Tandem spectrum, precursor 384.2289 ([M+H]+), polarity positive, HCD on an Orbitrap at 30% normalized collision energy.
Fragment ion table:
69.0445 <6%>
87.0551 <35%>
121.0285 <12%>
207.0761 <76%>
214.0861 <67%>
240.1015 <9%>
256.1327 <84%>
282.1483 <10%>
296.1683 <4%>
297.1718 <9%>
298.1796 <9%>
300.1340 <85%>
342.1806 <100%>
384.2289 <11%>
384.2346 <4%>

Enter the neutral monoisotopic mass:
383.2209
Formula, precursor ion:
C22H30N3O3+
Annotate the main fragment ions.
342.1806 C19H24N3O3+, 300.1340 C16H18N3O3+, 297.1718 C19H23NO2+, 282.1483 C18H20NO2+, 256.1327 C16H18NO2+, 207.0761 C10H11N2O3+, 121.0285 C7H5O2+, 87.0551 C3H7N2O+
Which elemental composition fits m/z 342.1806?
C19H24N3O3+
Losses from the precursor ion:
C3H6 (propene) to 342.1806
Which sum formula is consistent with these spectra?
C22H29N3O3
How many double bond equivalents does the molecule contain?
10
What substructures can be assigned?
amide; benzene ring
What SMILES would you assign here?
c1cc(OC(C)C(=O)NN)ccc1C(=O)Nc1c(C(C)C)cccc1C(C)C
